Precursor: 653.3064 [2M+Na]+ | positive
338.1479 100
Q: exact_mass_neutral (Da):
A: 315.1583
Q: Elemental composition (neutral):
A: C17H21N3O3
Q: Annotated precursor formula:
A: C34H42N6NaO6+
Q: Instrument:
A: Bruker timsTOF Pro 2
Q: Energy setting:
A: 40 eV
Q: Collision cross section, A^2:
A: 263.9
